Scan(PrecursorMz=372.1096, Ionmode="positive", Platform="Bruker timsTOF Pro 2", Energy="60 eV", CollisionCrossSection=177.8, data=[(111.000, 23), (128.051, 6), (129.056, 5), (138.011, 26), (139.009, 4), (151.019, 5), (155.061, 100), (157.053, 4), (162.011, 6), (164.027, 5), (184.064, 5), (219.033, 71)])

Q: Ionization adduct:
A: [M+H]+
Q: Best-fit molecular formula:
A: C17H17ClF3N3O
Q: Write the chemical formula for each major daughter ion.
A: 219.033 C11H8ClN2O+
Q: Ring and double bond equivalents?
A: 9
Q: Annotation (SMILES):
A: Cc1cn(-c2ccccc2Cl)nc1C(=O)N1CCCC(C(F)(F)F)C1
